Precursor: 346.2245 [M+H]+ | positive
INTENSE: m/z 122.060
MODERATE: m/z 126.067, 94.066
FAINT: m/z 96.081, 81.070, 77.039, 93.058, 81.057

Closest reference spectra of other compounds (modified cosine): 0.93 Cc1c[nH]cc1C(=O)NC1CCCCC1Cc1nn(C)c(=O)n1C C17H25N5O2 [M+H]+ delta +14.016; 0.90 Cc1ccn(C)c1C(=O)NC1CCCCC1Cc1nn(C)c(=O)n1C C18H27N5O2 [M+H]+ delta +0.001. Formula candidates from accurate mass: C15H28FN5O3 (-1.1 ppm), C18H27N5O2 (+2.2 ppm), C16H32N3O3P (-2.6 ppm), C18H32FNO2S (+10.0 ppm); 19 CHNOPSFCl formulas within 10 ppm. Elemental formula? C18H27N5O2. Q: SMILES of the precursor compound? Cc1ccc(C(=O)NC2CCCCC2Cc2nn(C)c(=O)n2C)n1C. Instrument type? Bruker timsTOF Pro 2. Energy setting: 60 eV. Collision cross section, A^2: 186.8.
